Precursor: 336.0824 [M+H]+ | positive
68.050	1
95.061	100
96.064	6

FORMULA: C14H18BrN5
PRECURSOR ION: C14H19BrN5+
SMILES: Cn1cc(CN2CCN(c3ccc(Br)cn3)CC2)cn1
INSTRUMENT: Bruker timsTOF Pro 2
COLLISION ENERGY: 60 eV
CCS: 171.3
